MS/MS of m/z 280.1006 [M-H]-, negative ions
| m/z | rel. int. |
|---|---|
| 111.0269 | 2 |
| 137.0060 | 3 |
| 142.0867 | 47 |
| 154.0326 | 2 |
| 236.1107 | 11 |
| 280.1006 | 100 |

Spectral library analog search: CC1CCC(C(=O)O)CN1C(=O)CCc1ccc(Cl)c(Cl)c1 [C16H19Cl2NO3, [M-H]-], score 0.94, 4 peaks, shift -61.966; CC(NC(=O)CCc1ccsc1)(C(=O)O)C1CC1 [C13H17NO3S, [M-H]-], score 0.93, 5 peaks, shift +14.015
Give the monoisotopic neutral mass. 281.1086
Possible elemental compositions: C9H20ClN5OS (+0.6 ppm), C11H17F2NO5 (+1.4 ppm), C14H19NO3S (-2.4 ppm), C7H16FN7O2S (+3.0 ppm), C7H19N7OS2 (-4.9 ppm); 9 CHNOPSFCl formulas within 5 ppm
Determine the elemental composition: C14H19NO3S
Q: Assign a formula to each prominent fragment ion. 236.1107 C13H18NOS-, 142.0867 C7H12NO2-, 137.0060 C7H5OS-
What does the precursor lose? CO2 (carbon dioxide) to 236.1107
Annotated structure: O=C(CCc1ccsc1)N1CCC(CC(=O)O)CC1
Which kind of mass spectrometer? Orbitrap ID-X
Energy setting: NCE 20%
